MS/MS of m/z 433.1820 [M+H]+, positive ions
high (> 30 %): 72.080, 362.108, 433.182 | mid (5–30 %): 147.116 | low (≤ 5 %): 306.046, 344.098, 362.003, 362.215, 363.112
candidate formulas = C22H29ClN4OS (-0.8 ppm), C19H26F6O4 (+2.8 ppm), C17H33ClO10 (-3.5 ppm); 87 CHNOPSFCl formulas within 5 ppm
formula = C22H29ClN4OS
fragments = 362.108 C18H21ClN3OS+, 147.116 C11H15+, 72.080 C4H10N+
smiles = n1c(SC)ncc(Cl)c1C(=O)NCC(c1ccc(C(C)(C)C)cc1)N1CCCC1
instrument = Orbitrap ID-X
collision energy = 20% (normalized)
